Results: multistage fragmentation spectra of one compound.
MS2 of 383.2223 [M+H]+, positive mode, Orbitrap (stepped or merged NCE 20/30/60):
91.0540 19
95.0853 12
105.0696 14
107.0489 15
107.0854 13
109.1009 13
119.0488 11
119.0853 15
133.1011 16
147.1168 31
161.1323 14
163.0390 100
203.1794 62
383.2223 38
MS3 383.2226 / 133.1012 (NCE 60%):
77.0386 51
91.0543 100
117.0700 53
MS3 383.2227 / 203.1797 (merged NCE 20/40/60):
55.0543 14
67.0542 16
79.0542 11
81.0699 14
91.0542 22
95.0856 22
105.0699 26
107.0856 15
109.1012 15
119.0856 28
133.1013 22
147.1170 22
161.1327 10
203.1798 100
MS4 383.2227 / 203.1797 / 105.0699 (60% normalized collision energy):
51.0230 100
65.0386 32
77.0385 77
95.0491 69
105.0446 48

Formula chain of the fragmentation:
C24H31O4+, minus C14H18O4 gives C10H13+
C24H31O4+, minus C9H8O4 gives C15H23+, minus C7H14 gives C8H9+
Q: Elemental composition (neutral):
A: C24H30O4
Q: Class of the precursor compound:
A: Phenylpropanoids and polyketides / Coumarins and derivatives
Q: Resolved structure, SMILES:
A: C1(=C)CCC2C(C)(C)C(O)CCC2(C)C1COc1ccc2ccc(=O)oc2c1
Q: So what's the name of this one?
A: Gummosin
